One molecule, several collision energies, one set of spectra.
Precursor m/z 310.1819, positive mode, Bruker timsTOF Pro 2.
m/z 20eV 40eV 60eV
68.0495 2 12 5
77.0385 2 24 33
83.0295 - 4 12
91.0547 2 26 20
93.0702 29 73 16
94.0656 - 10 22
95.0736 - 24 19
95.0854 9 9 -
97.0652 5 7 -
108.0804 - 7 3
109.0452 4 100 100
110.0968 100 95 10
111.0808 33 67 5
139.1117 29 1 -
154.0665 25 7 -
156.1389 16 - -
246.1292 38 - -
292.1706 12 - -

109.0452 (C7H6F+) becomes the base peak at high energy, while 110.0968 (C7H12N+) holds that role at low energy.
adduct	[M+H]+
fragments	292.1706 C17H23FNO2+, 246.1292 C15H17FNO+, 156.1389 C9H18NO+, 154.0665 C8H9FNO+, 139.1117 C9H15O+, 111.0808 C7H11O+, 110.0968 C7H12N+, 109.0452 C7H6F+
formula	C17H24FNO3
name	N-[(3-ethoxy-1-hydroxy-2,2-dimethylcyclobutyl)methyl]-2-(3-fluorophenyl)acetamide
smiles	CCOC1CC(O)(CNC(=O)Cc2cccc(F)c2)C1(C)C
